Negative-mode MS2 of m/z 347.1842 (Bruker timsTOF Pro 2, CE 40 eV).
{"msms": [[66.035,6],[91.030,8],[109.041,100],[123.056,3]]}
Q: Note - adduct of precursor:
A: [M-H]-
Q: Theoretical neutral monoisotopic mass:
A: 348.1910
Q: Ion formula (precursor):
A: C16H23N6O3-
Q: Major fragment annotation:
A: 123.056 C6H7N2O-, 109.041 C5H5N2O-, 91.030 C5H3N2-, 66.035 C4H4N-
Q: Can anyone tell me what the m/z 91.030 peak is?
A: C5H3N2-
Q: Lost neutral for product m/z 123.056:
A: C10H16N4O2
Q: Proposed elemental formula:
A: C16H24N6O3
Q: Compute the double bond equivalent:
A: 8
Q: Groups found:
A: methoxy, urea, pyrrolidine, pyrazole
Q: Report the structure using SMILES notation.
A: CCCc1cc(NC(=O)N2CC(OC)CC2c2nc(C)no2)n(C)n1
